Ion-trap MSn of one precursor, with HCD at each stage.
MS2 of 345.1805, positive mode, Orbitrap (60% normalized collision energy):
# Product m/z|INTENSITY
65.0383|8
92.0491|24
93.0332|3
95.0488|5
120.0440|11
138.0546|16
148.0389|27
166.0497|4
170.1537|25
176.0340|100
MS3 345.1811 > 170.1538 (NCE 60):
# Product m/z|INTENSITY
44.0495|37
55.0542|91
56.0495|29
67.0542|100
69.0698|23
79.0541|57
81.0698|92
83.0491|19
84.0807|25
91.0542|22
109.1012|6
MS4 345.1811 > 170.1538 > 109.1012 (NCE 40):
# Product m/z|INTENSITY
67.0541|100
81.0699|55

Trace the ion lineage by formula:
C19H25N2O4+ -(C9H5NO3)-> C10H20NO+ -(C2H7NO)-> C8H13+
{"adduct": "[M+H]+", "formula": "C19H24N2O4", "smiles": "c12cccc(C(=O)N3CCCC(C4CCOCC4)C3)c1NC(=O)CO2"}
